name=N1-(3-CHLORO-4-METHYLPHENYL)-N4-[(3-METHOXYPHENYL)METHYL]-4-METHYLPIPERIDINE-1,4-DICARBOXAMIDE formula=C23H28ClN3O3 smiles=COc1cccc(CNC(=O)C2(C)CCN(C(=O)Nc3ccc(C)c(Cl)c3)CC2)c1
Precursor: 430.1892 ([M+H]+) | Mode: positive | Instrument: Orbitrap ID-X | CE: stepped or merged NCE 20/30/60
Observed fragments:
mz,intensity,formula
56.0492,3,C3H6N+
98.0960,22,C6H12N+
126.0909,100,C7H12NO+
164.0701,3,C9H10NO2+
277.0613,3,
289.1547,7,C16H21N2O3+
